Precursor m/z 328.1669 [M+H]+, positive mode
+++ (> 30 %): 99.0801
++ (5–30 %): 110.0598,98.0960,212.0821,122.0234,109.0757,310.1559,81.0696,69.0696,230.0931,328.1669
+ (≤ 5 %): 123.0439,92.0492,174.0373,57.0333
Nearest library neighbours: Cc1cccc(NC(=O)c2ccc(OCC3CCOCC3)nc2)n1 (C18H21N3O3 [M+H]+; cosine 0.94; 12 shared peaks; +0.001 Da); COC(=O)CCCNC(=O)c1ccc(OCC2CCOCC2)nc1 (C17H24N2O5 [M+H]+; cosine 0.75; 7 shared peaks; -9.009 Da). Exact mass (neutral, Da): 327.1583. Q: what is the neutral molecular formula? C18H21N3O3. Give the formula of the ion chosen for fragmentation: C18H22N3O3+. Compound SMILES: O=C(Nc1ccccc1)c1ccc(=O)n(CCN2CCOCC2)c1. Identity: 1-[2-(MORPHOLIN-4-YL)ETHYL]-6-OXO-N-PHENYL-1,6-DIHYDROPYRIDINE-3-CARBOXAMIDE. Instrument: Orbitrap ID-X. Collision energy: NCE 45.
